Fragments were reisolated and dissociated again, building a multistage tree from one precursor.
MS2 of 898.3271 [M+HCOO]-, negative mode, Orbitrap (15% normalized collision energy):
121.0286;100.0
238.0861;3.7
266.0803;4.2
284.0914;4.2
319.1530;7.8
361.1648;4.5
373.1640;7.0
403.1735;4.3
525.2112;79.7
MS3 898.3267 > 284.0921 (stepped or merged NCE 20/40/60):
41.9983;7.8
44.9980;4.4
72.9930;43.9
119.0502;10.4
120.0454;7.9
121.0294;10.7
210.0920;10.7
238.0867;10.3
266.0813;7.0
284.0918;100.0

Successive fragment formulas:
C48H52NO16- -(C32H38O12)-> C16H14NO4-
FORMULA: C47H51NO14
CLASS: Prenol lipids / Diterpenoids
SMILES: CC(=O)OC1C(=O)C2(C)C(O)CC3OCC3(OC(C)=O)C2C(OC(=O)c2ccccc2)C2(O)CC(OC(=O)C(O)C(NC(=O)c3ccccc3)c3ccccc3)C(C)=C1C2(C)C
REPORTED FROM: Taxus cuspidata, Taxus baccata, Taxus brevifolia and others
